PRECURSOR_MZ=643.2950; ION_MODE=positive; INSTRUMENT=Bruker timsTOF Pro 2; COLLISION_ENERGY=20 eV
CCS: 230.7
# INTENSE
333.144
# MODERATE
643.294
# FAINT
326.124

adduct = [2M+Na]+
formula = C16H18N6O
fragments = 333.144 C16H18N6NaO+
